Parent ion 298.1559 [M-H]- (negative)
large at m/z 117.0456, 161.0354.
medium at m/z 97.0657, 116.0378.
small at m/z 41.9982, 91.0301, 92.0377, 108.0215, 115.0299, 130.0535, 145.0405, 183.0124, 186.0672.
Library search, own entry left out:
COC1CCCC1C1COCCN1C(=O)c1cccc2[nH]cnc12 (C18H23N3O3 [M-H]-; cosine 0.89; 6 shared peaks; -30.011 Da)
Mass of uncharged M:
299.1634
Which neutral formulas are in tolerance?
C17H21N3O2 (-0.7 ppm), C8H23FN7O2P (-1.0 ppm), C9H23ClFN7O (-1.6 ppm), C11H27Cl2N5 (-3.9 ppm); 12 CHNOPSFCl formulas within 5 ppm
What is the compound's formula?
C17H21N3O2
Main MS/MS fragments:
186.0672 C10H8N3O-; 117.0456 C7H5N2-; 116.0378 C7H4N2-; 108.0215 C6H4O2-; 97.0657 C6H9O-
Substructure-indicative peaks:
41.9982 = cyanate
Canonical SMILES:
O=C(c1cccc2[nH]cnc12)N1CCOCC2(CCCC2)C1
MS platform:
Orbitrap ID-X
Collision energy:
60% (normalized)
